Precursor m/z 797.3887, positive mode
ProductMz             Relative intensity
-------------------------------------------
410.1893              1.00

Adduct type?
[2M+Na]+
Empirical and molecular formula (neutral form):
C21H29N3O2S
Which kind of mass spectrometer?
Bruker timsTOF Pro 2
CE:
60 eV
CCS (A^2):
276.6
